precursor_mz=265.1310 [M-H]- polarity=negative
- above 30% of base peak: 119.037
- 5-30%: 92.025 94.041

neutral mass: 266.1379
candidate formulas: C12H18N4O3 (+1.5 ppm), C10H20F2N4S (+2.3 ppm), C9H19FN4O4 (-2.8 ppm), C7H19ClN8O (+4.7 ppm), C11H23ClN2O3 (-5.4 ppm); 11 CHNOPSFCl formulas within 10 ppm
formula: C12H18N4O3
fragments: 119.037 C5H3N4-, 94.041 C4H4N3-, 92.025 C4H2N3-
rdbe: 6
smiles: CCC(CC)(CC(=O)O)NC(=O)c1nccnc1N
name: 3-[(3-aminopyrazin-2-yl)formamido]-3-ethylpentanoic acid
instrument: Bruker timsTOF Pro 2
collision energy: 60 eV
ccs: 163.9
